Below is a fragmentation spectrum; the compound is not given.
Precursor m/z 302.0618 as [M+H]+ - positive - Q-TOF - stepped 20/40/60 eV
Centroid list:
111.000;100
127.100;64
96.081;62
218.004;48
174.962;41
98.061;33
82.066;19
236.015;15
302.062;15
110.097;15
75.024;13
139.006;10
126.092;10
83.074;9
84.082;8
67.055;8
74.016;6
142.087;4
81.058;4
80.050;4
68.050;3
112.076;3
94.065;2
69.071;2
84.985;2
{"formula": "C13H16ClNO3S", "smiles": "O=S(=O)(c1ccc(Cl)cc1)N1CCOC2(CCC2)C1"}
